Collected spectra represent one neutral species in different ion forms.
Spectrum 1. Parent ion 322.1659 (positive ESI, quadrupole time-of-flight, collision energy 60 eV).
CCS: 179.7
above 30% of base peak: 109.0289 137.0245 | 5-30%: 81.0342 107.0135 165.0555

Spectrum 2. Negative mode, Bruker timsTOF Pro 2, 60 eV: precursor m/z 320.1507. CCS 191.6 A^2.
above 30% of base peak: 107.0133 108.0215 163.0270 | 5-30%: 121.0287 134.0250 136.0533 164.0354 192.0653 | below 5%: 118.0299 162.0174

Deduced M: 321.1586 from 322.1659 as [M+H]+; 321.1580 from 320.1507 as [M-H]-.
- Molecular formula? C17H23NO5
- Main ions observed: from the [M+H]+ precursor, 165.0555 C9H9O3+, 137.0245 C7H5O3+, 109.0289 C6H5O2+, 81.0342 C5H5O+
- SMILES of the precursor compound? CCOc1ccc(C(=O)N2CCC(C)(C(=O)O)C2)cc1OCC
